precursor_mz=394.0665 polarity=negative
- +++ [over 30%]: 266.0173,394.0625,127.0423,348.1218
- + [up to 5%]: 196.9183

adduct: [M-H]-
formula: C18H22BrNO4
fragments: 266.0173 C12H13BrNO-
groups: carboxylic acid, amide, benzene ring, aryl bromide
smiles: CC(CC(=O)O)CC(=O)N1CC2(CCOCC2)c2ccc(Br)cc21
name: 5-{6-bromo-1,2-dihydrospiro[indole-3,4'-oxan]-1-yl}-3-methyl-5-oxopentanoic acid
instrument: Bruker timsTOF Pro 2
collision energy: 20 eV
ccs: 205.3
